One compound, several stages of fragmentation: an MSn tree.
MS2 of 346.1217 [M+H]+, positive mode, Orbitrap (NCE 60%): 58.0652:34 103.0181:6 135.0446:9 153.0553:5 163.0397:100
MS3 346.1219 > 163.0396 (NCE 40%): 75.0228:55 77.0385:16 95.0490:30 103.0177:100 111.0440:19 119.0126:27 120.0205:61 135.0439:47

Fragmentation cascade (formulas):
C17H20N3O3S+ -(C8H13N3S)-> C9H7O3+
Formula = C17H19N3O3S
Smiles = CCN1CCc2nc(NC(=O)c3ccc(C(=O)OC)cc3)sc2C1
Name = METHYL 4-({5-ETHYL-4H,5H,6H,7H-[1,3]THIAZOLO[5,4-C]PYRIDIN-2-YL}CARBAMOYL)BENZOATE
